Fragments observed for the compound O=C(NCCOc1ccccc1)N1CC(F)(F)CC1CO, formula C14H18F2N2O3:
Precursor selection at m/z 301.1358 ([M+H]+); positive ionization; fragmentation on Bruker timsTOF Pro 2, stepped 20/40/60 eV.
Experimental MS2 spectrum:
80.0503|7% 81.0339|6% 100.0564|8%
118.0670|2% 120.0631|29% 138.0743|100%
164.0525|4% 164.0720|3% 189.0848|2%
207.0948|38% 301.1364|20%
